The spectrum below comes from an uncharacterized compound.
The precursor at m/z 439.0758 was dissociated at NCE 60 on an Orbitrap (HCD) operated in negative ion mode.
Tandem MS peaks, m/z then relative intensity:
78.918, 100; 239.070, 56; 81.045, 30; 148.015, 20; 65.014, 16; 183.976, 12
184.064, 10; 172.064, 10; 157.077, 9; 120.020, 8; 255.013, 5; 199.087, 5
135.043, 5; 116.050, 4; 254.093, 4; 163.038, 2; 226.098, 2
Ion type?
[M-H]-
Determine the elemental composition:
C21H21BrN4O2
Which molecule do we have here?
2-[1-(3-benzyl-1H-pyrazol-5-yl)-N-methylformamido]-N-(4-bromo-2-methylphenyl)acetamide
Structure, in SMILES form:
Cc1cc(Br)ccc1NC(=O)CN(C)C(=O)c1cc(Cc2ccccc2)[nH]n1
